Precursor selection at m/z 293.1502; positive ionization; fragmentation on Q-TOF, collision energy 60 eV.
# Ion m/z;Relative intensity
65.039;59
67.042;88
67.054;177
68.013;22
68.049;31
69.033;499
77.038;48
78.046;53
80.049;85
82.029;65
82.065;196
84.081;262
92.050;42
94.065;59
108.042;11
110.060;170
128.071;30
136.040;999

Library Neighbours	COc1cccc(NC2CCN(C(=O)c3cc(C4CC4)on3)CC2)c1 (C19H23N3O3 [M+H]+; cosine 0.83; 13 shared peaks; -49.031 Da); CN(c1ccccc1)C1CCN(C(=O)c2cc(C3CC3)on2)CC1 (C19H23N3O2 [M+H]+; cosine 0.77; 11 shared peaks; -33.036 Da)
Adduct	[M+H]+
Neutral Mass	292.1423
Candidate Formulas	C15H20N2O4 (+2.1 ppm), C18H19F3 (-3.3 ppm), C13H25FN2S2 (-4.8 ppm), C9H21N6O3P (+5.6 ppm), C14H23F2O2P (+8.7 ppm); 23 CHNOPSFCl formulas within 10 ppm
Formula	C15H20N2O4
Smiles	CCOC(=O)C1CCCN(C(=O)c2cc(C3CC3)on2)C1
